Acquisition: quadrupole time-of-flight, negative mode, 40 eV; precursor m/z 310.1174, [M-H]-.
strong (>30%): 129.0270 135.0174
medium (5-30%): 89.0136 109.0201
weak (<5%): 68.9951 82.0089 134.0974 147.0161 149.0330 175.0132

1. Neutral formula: C15H16F3N3O
2. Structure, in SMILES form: CC(C)c1cccc(NC(=O)Cn2ccc(C(F)(F)F)n2)c1
